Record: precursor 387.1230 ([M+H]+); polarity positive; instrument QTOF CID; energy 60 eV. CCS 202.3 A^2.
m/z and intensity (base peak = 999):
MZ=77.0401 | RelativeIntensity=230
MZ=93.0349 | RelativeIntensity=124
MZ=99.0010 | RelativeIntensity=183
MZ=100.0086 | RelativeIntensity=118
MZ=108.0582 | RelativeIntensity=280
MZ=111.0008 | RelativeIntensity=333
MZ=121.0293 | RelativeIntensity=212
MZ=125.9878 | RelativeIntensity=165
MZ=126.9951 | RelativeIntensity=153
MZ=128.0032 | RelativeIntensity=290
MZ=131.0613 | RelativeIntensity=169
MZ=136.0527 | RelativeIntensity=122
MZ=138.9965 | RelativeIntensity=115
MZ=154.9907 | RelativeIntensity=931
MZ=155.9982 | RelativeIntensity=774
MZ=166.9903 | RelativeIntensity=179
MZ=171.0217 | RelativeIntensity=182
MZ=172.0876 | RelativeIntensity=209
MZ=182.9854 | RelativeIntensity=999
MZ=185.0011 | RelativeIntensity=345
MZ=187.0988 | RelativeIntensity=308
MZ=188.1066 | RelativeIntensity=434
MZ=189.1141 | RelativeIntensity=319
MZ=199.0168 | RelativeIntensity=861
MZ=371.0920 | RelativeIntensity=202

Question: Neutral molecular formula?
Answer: C19H19ClN4O3
Question: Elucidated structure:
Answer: COc1cc(C(=O)Nc2cc(-c3n[nH]c(C)n3)ccc2C)cc(Cl)c1OC
